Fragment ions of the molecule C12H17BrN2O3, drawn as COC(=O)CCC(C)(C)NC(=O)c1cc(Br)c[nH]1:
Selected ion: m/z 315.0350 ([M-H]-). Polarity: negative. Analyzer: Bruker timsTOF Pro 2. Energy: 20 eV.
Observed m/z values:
|Ion m/z|int|
|:---|:---|
|112.077|10|
|143.946|29|
|168.942|3|
|186.952|3|
|239.019|74|
|283.010|100|
|315.036|8|
